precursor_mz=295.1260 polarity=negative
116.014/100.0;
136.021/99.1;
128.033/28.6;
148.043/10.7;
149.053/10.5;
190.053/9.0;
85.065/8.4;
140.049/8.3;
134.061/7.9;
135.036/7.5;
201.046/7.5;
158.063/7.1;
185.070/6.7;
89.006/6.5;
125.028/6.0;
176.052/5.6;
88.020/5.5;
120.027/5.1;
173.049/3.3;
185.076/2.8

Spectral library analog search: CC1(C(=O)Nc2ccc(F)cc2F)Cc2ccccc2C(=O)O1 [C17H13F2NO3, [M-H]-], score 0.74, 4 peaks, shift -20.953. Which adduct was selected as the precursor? [M-H]-. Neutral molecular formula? C15H18F2N2O2. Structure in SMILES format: CC(C)C(=O)N1CCCC1C(=O)Nc1ccc(F)cc1F. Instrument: Bruker timsTOF Pro 2. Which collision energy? 60 eV. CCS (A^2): 167.8.
